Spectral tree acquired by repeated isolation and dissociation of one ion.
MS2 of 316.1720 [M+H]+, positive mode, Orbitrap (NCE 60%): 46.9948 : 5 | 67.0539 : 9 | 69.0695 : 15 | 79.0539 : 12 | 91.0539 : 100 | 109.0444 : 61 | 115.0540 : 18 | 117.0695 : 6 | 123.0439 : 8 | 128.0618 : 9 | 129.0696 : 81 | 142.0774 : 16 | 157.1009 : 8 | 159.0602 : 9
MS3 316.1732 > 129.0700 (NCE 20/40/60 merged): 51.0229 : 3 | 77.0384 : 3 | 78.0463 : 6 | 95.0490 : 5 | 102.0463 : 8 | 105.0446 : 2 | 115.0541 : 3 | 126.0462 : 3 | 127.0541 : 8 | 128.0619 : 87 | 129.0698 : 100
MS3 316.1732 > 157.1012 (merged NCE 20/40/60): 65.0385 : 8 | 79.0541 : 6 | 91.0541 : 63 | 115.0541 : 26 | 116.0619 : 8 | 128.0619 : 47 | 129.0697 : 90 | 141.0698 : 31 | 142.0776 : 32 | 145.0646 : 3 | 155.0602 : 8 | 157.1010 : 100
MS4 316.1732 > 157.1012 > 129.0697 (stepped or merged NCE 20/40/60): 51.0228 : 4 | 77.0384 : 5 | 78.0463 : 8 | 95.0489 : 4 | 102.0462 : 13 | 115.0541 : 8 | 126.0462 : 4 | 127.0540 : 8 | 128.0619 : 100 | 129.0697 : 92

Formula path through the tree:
C19H26NOS+ -(C9H17NOS)-> C10H9+
C19H26NOS+ -(C7H13NOS)-> C12H13+ -(C2H4)-> C10H9+
1. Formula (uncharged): C19H25NOS
2. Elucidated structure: C1CCC(SCC(=O)N2CC3(CC(c4ccccc4)C3)C2)C1
